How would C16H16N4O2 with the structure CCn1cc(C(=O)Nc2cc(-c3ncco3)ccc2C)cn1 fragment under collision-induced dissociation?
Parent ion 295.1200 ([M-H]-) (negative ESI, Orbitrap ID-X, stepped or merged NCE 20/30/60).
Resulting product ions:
(67.0298 21) (68.0136 22) (95.0613 98) (131.0609 7) (173.0720 18) (199.0514 3) (295.1203 100)
